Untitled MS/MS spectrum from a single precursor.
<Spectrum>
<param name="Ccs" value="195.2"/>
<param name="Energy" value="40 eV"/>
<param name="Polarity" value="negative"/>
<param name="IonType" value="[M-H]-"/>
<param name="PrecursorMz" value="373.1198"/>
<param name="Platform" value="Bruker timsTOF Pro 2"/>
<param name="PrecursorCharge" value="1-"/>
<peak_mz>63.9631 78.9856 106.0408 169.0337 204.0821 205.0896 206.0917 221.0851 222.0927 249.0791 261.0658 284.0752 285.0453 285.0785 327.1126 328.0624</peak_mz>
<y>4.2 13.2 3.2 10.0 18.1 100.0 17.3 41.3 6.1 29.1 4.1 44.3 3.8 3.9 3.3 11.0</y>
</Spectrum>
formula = C19H22N2O4S
name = 2-[(3-methanesulfonyl-4-methylphenyl)formamido]-N,N-dimethyl-2-phenylacetamide
smiles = Cc1ccc(C(=O)NC(C(=O)N(C)C)c2ccccc2)cc1S(C)(=O)=O
